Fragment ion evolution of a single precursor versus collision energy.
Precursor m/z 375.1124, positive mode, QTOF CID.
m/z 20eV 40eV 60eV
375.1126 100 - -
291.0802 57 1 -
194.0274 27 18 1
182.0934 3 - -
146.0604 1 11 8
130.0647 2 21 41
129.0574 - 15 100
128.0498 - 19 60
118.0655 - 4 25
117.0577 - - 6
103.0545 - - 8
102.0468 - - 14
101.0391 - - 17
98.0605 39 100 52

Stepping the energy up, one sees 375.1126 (C17H19N4O4S+) lose its lead to 129.0574 (C9H7N+).
adduct: [M+H]+
fragments: 291.0802 C14H15N2O3S+; 194.0274 C9H8NO2S+; 130.0647 C9H8N+; 129.0574 C9H7N+; 128.0498 C9H6N+; 98.0605 C5H8NO+
formula: C17H18N4O4S
smiles: Cc1noc(C2C(C)OCCN2S(=O)(=O)c2cnc3ccccc3c2)n1
name: 3-{[(2R,3S)-2-methyl-3-(3-methyl-1,2,4-oxadiazol-5-yl)morpholin-4-yl]sulfonyl}quinoline
